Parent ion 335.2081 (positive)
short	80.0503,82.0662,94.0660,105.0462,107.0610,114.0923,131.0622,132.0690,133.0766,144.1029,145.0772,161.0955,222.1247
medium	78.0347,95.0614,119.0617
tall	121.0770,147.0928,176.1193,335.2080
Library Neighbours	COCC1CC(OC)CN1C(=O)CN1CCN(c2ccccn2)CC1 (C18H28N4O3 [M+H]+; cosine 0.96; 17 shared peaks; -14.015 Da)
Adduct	[M+H]+
Candidate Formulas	C17H26N4O3 (+1.0 ppm), C12H27ClN8O (+3.6 ppm), C15H31N2O4P (-4.0 ppm), C16H31ClN2O3 (-4.5 ppm); 20 CHNOPSFCl formulas within 10 ppm
Formula	C17H26N4O3
Fragments	176.1193 C10H14N3+; 147.0928 C9H11N2+; 132.0690 C8H8N2+; 121.0770 C7H9N2+; 119.0617 C7H7N2+; 95.0614 C5H7N2+; 82.0662 C5H8N+; 78.0347 C5H4N+
Smiles	COC1CC(CO)N(C(=O)CN2CCN(c3ccccn3)CC2)C1
Instrument	Bruker timsTOF Pro 2
Collision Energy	stepped 20/40/60 eV
Ccs	183.8
